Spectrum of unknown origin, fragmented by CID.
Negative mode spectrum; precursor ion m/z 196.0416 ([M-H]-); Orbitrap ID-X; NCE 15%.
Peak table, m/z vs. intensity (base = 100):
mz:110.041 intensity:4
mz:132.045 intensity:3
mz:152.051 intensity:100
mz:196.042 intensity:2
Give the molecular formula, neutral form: C9H8FNO3. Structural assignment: CC(=O)Nc1ccc(F)c(C(=O)O)c1. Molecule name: 5-acetamido-2-fluorobenzoic acid.
